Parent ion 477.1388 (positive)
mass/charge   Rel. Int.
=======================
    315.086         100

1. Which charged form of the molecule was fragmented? [M+H]+
2. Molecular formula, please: C23H24O11
3. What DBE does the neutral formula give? 12
4. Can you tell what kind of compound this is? Phenylpropanoids and polyketides > Flavonoids
5. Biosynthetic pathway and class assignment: Shikimates and Phenylpropanoids; Flavonoids
6. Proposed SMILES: COc1ccc(-c2cc(=O)c3c(O)c(OC)c(OC4OC(CO)C(O)C(O)C4O)cc3o2)cc1
7. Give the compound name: linaroside
8. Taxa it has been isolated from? Linaria sessilis, Linaria kokanica and others
9. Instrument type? Orbitrap ID-X
10. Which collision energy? NCE 20%
